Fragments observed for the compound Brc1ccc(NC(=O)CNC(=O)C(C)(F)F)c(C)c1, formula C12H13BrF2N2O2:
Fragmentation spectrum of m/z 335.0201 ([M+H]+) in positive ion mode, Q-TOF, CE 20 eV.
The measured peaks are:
No.	Peak m/z	abundance
1	120.0817	22
2	122.0418	939
3	150.0368	204
4	185.9919	1000
Collision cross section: 167.0
